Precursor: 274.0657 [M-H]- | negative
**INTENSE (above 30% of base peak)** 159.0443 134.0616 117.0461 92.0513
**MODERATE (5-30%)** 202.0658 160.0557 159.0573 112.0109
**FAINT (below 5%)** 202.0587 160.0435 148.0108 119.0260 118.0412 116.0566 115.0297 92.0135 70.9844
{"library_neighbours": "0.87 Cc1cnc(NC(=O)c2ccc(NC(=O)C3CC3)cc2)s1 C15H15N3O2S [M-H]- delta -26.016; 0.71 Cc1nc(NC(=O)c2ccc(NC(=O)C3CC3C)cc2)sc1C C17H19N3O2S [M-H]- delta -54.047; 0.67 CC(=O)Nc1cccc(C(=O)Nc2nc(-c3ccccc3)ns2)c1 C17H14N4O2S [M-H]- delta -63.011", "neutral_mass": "275.0728", "formula": "C13H13N3O2S", "fragments": "134.0616 C8H8NO-, 117.0461 C7H5N2-, 92.0513 C6H6N-", "smiles": "CC(=O)Nc1ccc(C(=O)Nc2ncc(C)s2)cc1", "name": "4-acetamido-N-(5-methyl-1,3-thiazol-2-yl)benzamide", "instrument": "Bruker timsTOF Pro 2", "collision_energy": "60 eV", "ccs": "167.8"}
